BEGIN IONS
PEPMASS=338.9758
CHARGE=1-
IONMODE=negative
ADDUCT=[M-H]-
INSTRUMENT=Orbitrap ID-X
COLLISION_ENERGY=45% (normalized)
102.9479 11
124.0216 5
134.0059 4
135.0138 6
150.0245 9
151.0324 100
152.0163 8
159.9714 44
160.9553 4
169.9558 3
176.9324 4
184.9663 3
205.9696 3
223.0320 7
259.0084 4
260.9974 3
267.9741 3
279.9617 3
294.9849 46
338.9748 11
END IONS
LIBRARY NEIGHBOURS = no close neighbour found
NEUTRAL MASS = 339.9840
CANDIDATE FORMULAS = C14H3F3O7 (0.0 ppm), C14H10Cl2N2O2S (-2.7 ppm), C9H13Cl2F2O5P (-4.4 ppm); 61 CHNOPSFCl formulas within 5 ppm
FORMULA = C14H10Cl2N2O2S
SMILES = c1cc(-n2c(=O)[nH]c3sc(C)c(C)c3c2=O)cc(Cl)c1Cl
NAME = 3-(3,4-dichlorophenyl)-5,6-dimethylthieno[2,3-d]pyrimidine-2,4(1H,3H)-dione
